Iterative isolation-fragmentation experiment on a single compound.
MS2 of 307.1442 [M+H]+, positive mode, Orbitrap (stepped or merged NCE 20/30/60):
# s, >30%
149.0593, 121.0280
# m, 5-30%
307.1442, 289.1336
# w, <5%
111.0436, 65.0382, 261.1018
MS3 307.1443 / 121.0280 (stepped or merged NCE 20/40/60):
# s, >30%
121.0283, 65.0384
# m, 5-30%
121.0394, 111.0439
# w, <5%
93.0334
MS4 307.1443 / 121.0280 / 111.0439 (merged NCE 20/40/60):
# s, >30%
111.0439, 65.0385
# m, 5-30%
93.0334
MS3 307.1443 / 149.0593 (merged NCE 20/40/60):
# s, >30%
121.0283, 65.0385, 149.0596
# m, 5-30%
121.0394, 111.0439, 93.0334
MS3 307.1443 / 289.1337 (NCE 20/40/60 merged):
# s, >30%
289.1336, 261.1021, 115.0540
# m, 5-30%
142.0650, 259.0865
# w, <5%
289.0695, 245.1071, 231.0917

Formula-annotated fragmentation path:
C19H19N2O2+, minus C12H14N2 gives C7H5O2+
C19H19N2O2+, minus C10H10N2 gives C9H9O2+
C19H19N2O2+, minus H2O gives C19H17N2O+
Neutral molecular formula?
C19H18N2O2
Resolved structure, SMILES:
CCOc1ccc(C(=O)Nc2cccc3ccc(C)nc23)cc1
